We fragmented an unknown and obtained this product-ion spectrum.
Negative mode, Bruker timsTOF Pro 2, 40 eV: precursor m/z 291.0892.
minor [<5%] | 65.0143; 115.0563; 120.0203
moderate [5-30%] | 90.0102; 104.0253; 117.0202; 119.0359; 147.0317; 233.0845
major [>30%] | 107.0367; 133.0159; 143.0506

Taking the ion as [M-H]-, the neutral mass is 291.0892 + 1.0073 = 292.0965 Da.
Taking C16H12N4O2 from the 42 candidates at 10 ppm (+1.5 ppm error, RDBE 13).
Major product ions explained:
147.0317 C6H3N4O-, loss of C10H8O
143.0506 C10H7O-, loss of C6H4N4O
133.0159 C5HN4O-, loss of C11H10O
107.0367 C4H3N4-, loss of C12H8O2
90.0102 C4N3-, loss of C12H11NO2
Suggested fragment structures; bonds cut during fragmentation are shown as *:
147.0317 *CC(=O)Nc1[nH]ncc1C#N
143.0506 *Oc1ccc2ccccc2c1
133.0159 *C(=O)Nc1[nH]ncc1C#N
107.0367 *Nc1[nH]ncc1C#N
The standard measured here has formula C16H12N4O2 and structure N#Cc1cn[nH]c1NC(=O)COc1ccc2ccccc2c1.
